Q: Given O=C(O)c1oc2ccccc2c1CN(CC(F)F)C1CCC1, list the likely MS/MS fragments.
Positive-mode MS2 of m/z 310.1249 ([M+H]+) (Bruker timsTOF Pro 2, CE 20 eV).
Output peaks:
131.0506:123 136.0944:39[C6H12F2N+] 175.0400:999[C10H7O3+] 229.0866:55[C14H13O3+] 256.0777:32[C12H12F2NO3+] 310.1256:410[C16H18F2NO3+]
